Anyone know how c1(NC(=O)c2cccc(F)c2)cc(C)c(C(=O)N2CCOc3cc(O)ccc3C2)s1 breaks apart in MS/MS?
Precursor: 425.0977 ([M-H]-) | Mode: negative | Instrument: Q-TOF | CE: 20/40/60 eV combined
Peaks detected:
strong (>30%): 425.099 [C22H18FN2O4S-] 121.029 [C7H5O2-]
medium (5-30%): 303.062 [C15H12FN2O2S-] 234.040 [C12H9FNOS-]
weak (<5%): 111.015 [C5H5NS-] 273.051 [C14H10FN2OS-]
CCS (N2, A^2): 204.6
